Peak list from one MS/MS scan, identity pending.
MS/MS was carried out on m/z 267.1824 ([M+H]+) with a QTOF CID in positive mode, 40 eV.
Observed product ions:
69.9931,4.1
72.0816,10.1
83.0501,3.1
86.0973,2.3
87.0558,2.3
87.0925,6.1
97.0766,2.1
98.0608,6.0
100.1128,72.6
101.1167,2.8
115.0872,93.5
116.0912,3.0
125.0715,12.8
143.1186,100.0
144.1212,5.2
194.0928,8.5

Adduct [M+H]+ -> M = 267.1824 - 1.0073 = 266.1751 Da
Formula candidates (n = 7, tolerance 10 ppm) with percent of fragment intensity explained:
C10H23FN4O3 -1.1 ppm, 80%
C11H27N2O3P -3.0 ppm, 80%
C13H22N4O2 +3.2 ppm, 86%
C10H26N4O2S -9.5 ppm, 80%
Result: C13H22N4O2 explains the most MS/MS signal at +3.2 ppm, RDBE 5.
Which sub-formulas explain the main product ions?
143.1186 C7H15N2O+, loss of C6H8N2O
125.0715 C6H9N2O+, loss of C7H14N2O
115.0872 C5H11N2O+, loss of C8H12N2O
100.1128 C6H14N+, loss of C7H9N3O2
72.0816 C4H10N+, loss of C9H13N3O2
Observed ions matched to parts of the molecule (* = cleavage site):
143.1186 *C(=O)NCCN(CC)CC
125.0715 *c1nnc(C2(C)CC2)o1
100.1128 *CCN(CC)CC
72.0816 *N(CC)CC
The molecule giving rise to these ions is CCN(CC)CCNC(=O)c1nnc(C2(C)CC2)o1 (C13H22N4O2).
